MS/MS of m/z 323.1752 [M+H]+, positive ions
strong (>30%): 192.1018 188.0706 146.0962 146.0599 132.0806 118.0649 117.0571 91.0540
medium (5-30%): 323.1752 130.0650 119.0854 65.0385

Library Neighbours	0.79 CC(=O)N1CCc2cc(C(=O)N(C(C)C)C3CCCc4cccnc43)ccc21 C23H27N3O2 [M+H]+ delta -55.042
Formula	C20H22N2O2
Name	N-(2-phenylpropyl)tryptophan
Smiles	CC(CNC(Cc1c[nH]c2ccccc12)C(=O)O)c1ccccc1
Instrument	Orbitrap ID-X, MSn scans merged into one pseudo-MS2
Collision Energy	NCE 20/30/40/60 merged
